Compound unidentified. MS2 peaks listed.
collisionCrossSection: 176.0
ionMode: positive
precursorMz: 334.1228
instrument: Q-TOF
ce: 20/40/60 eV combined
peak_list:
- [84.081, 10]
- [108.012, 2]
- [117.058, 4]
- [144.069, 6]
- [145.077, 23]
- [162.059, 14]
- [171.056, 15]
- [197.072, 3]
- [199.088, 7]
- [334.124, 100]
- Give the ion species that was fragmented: [M+H]+
- Do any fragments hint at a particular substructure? 84.081 = tetrahydropyridinium (piperidine type)
- State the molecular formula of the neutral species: C16H19N3O3S
- Determine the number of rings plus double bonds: 9
- Groups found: amide, sulfonamide, benzene ring, pyridine, piperidine
- Structure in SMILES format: c1cccc2ncc(NC(=O)C3CCCN(S(C)(=O)=O)C3)cc12
- Name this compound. 1-methanesulfonyl-N-(quinolin-3-yl)piperidine-3-carboxamide
